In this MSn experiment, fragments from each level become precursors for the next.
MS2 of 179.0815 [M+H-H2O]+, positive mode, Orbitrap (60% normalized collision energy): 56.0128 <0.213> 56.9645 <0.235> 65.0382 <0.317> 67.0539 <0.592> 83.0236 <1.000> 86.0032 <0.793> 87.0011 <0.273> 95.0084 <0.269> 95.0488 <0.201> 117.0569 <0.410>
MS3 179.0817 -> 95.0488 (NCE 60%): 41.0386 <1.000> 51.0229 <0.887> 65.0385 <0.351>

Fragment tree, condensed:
C9H11N2O2+ -(C3H4N2O)-> C6H7O+
Candidate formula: C9H12N2O3. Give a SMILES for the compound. Cc1noc(C2C(C(=O)O)C2(C)C)n1.
